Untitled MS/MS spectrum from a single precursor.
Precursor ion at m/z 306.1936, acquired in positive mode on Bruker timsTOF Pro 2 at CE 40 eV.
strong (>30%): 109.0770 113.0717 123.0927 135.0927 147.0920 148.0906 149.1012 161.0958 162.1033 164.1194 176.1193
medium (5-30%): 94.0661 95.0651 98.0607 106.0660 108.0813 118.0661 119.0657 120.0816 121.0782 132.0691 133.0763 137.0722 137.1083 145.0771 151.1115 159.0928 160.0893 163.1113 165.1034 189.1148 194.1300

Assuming [M+H]+, subtracting the adduct gives 306.1936 - 1.0073 = 305.1863 Da for the neutral.
Searched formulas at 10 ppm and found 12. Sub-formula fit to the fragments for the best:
C12H24FN5O3 0.0 ppm, 41%
C13H28N3O3P -1.7 ppm, 41%
C15H23N5O2 +3.8 ppm, 88%
C10H21F2N9 -8.1 ppm, 53%
C20H23N3 -9.4 ppm, 71%
m/z 113.0717 fits C5H9N2O+ from C15H23N5O2 but has no sub-formula in C20H23N3.
Formula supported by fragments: C15H23N5O2, +3.8 ppm, RDBE 7.
Annotated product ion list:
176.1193 C10H14N3+, loss of C5H10N2O2
164.1194 C9H14N3+, loss of C6H10N2O2
147.0920 C9H11N2+, loss of C6H13N3O2
123.0927 C7H11N2+, loss of C8H13N3O2
109.0770 C6H9N2+, loss of C9H15N3O2
Fragment-to-structure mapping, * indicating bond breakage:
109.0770 *C(*)c1cn(C)nc1C
The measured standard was (2R,3S)-2-(1,3-dimethyl-1H-pyrazol-4-yl)-N-{[5-(propan-2-yl)-1,3,4-oxadiazol-2-yl]methyl}oxolan-3-amine (C15H23N5O2), SMILES Cc1nn(C)cc1C1OCCC1NCc1nnc(C(C)C)o1.
